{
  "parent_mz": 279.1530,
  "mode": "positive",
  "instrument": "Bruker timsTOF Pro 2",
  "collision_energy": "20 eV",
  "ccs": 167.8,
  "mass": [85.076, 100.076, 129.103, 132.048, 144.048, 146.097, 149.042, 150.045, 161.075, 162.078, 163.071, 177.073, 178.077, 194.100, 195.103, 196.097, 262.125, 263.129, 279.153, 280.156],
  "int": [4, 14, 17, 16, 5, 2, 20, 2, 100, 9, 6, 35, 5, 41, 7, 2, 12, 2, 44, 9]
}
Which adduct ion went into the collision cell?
[M+H]+
Neutral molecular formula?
C15H22N2OS
Groups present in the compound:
amide, primary amine, thioether, benzene ring
Can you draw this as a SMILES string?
CC(CN)C(=O)N1CCSC(C)C1c1ccccc1
